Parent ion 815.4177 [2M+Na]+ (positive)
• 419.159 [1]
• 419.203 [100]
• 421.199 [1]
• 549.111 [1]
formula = C20H27F3N4O
fragments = 419.203 C20H27F3N4NaO+
instrument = Bruker timsTOF Pro 2
collision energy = 60 eV
ccs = 260.8
